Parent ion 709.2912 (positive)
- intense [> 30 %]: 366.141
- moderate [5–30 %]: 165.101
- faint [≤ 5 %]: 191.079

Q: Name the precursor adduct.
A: [2M+Na]+
Q: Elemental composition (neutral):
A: C16H20F3N3O2
Q: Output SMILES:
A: c1ccc(C(NC(=O)NCCCN2CCCC2=O)C(F)(F)F)cc1
Q: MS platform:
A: Bruker timsTOF Pro 2
Q: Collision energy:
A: 60 eV
Q: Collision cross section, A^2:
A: 251.3
